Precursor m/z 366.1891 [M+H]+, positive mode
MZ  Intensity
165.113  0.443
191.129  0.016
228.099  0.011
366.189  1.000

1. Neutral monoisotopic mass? 365.1827
2. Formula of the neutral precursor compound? C18H22F3N5
3. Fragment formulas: 165.113 C8H13N4+
4. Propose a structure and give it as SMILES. CN(C)c1ccnc(N2CCN(Cc3ccccc3C(F)(F)F)CC2)n1
5. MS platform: Orbitrap ID-X
6. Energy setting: NCE 20
